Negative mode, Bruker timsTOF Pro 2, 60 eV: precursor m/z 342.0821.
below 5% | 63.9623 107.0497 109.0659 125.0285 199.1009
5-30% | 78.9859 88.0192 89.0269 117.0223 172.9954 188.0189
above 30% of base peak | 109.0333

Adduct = [M-H]-
Candidate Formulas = C15H18FNO5S (+1.2 ppm), C10H22ClN5O2S2 (-2.8 ppm), C10H21N3O6S2 (+6.4 ppm), C11H19F6NS2 (+8.9 ppm), C10H16F3N5O3S (-9.4 ppm); 80 CHNOPSFCl formulas within 10 ppm
Formula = C15H18FNO5S
Groups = carboxylic acid; amide; sulfone; benzene ring; aryl fluoride
Smiles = CS(=O)(=O)c1ccc(F)c(NC(=O)CC2(C(=O)O)CCCC2)c1
Name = 1-{[(2-fluoro-5-methanesulfonylphenyl)carbamoyl]methyl}cyclopentane-1-carboxylic acid
